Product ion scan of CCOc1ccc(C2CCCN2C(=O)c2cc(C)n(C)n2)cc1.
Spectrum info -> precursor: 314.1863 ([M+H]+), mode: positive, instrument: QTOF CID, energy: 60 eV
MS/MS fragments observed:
> 30 %:
123.0557 [C6H7N2O+]
5–30 %:
91.0548 [C7H7+] 107.0495 [C7H7O+] 132.0573 [C7H6N3+]
≤ 5 %:
77.0389 [C6H5+] 128.0621 [C10H8+] 217.0434
